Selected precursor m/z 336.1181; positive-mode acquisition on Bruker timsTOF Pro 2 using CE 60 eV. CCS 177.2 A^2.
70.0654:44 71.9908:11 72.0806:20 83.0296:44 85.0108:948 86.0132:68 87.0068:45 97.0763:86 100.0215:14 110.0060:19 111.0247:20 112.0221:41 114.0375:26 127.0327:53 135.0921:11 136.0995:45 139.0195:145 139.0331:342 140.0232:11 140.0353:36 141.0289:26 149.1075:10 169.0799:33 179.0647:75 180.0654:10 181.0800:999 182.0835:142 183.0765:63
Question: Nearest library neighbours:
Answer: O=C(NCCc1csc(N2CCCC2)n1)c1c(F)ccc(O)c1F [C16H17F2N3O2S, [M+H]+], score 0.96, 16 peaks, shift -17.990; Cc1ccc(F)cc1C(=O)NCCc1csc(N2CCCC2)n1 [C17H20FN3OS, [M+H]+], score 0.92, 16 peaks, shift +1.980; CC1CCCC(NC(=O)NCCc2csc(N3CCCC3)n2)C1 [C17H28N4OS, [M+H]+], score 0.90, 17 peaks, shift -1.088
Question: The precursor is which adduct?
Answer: [M+H]+
Question: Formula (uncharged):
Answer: C16H18FN3O2S
Question: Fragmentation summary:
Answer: 139.0195 C7H4FO2+; 127.0327 C5H7N2S+; 70.0654 C4H8N+
Question: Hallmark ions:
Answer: 70.0654 = pyrrolinium (proline/pyrrolidine immonium)
Question: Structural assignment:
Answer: O=C(NCCc1csc(N2CCCC2)n1)c1ccc(O)cc1F
Question: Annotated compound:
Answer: 2-fluoro-4-hydroxy-N-{2-[2-(pyrrolidin-1-yl)-1,3-thiazol-4-yl]ethyl}benzamide
